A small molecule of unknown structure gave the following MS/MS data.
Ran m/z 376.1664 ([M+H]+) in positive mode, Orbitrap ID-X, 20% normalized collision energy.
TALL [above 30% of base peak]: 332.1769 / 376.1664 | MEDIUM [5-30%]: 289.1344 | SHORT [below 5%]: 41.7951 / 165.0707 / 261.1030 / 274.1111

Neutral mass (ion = [M+H]+): 376.1664 - 1.0073 = 375.1591 Da.
Accurate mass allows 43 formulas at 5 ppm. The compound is C19H22FN3O4 (-0.8 ppm, 10 rings plus double bonds).
Fragments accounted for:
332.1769 C18H23FN3O2+, loss of carbon dioxide (CO2)
289.1344 C16H18FN2O2+, loss of C3H5NO2
274.1111 C15H15FN2O2+, loss of C4H8NO2
Which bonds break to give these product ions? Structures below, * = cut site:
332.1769 *c1cn(C2CC2)c2c(OC)c(N3CCNC(C)C3)c(F)cc2c1=O
The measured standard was Gatifloxacin (C19H22FN3O4), SMILES COc1c(N2CCNC(C)C2)c(F)cc2c(=O)c(C(=O)O)cn(C3CC3)c12.
Compound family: Quinoline carboxylic acids
